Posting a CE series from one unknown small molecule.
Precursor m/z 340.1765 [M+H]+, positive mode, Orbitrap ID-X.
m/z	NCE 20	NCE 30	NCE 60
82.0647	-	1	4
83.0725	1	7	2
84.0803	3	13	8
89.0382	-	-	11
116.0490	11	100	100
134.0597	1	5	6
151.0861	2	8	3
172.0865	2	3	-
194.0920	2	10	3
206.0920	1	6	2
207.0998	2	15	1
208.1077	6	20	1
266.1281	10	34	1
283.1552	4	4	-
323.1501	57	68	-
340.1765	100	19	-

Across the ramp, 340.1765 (C18H22N5O2+) is the base peak at the low end and 116.0490 (C8H6N+) at the high end.
{"formula": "C18H21N5O2", "name": "Alogliptin", "smiles": "Cn1c(=O)cc(N2CCCC(N)C2)n(Cc2ccccc2C#N)c1=O"}
